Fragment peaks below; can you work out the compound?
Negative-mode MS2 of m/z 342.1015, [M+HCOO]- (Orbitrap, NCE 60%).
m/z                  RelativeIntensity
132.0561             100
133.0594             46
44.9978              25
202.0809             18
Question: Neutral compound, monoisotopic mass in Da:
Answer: 297.1035
Question: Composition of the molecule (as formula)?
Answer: C14H19NO4S
Question: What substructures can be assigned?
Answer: alcohol; methoxy; sulfonamide; benzene ring
Question: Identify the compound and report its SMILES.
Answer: COc1ccc(C)cc1S(=O)(=O)N1CC(O)(C2CC2)C1
